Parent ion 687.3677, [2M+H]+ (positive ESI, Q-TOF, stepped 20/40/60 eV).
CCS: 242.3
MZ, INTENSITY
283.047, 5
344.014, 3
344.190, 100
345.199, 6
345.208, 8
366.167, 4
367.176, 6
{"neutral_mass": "343.1808", "formula": "C18H22FN5O"}
